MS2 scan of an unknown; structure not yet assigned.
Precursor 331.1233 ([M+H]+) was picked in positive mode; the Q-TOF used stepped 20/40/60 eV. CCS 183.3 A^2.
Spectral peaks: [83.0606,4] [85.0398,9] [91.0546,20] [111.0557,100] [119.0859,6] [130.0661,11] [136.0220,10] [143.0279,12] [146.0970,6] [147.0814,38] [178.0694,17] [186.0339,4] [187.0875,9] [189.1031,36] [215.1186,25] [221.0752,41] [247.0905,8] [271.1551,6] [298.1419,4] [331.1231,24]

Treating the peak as [M+H]+ leaves a neutral of 331.1233 - 1.0073 = 330.1160 Da.
66 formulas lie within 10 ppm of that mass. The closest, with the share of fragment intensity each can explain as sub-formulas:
C13H19FN4O3S -0.5 ppm, 97%
C14H23N2O3PS -2.0 ppm, 96%
C8H20ClFN8OS +2.1 ppm, 91%
C16H18N4O2S +3.0 ppm, 100%
C14H20FN2O4P +4.7 ppm, 89%
Note: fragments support C16H18N4O2S best. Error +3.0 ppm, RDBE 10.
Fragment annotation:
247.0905 C13H15N2OS+, loss of C3H4N2O
221.0752 C11H13N2OS+, loss of C5H6N2O
189.1031 C11H13N2O+, loss of C5H6N2OS
187.0875 C11H11N2O+, loss of C5H8N2OS
143.0279 C5H7N2OS+, loss of C11H12N2O
119.0859 C9H11+, loss of C7H8N4O2S
111.0557 C5H7N2O+, loss of C11H12N2OS
91.0546 C7H7+, loss of C9H12N4O2S; benzyl/tropylium
85.0398 C3H5N2O+, loss of C13H14N2OS
Candidate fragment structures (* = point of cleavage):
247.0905 *C(C)Sc1nnc(-c2ccc(C(C)C)cc2)o1
221.0752 *Sc1nnc(-c2ccc(C(C)C)cc2)o1
189.1031 *c1nnc(-c2ccc(C(C)C)cc2)o1
187.0875 *c1nnc(-c2ccc(C(C)C)cc2)o1
The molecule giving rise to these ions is Cc1nnc(C(C)Sc2nnc(-c3ccc(C(C)C)cc3)o2)o1 (C16H18N4O2S).
